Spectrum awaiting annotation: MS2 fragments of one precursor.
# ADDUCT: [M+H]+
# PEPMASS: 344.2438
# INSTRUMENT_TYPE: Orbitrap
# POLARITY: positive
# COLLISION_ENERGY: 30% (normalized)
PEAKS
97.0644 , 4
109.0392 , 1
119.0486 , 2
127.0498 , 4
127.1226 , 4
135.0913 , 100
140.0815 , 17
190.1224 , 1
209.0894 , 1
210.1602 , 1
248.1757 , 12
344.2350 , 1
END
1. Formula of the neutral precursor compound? C19H29N5O
2. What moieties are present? amide, pyrazole
3. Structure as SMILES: c12c(cnn1C)C(N(C)C(=O)c1cc(C)nn1C(CC)CC)CCC2
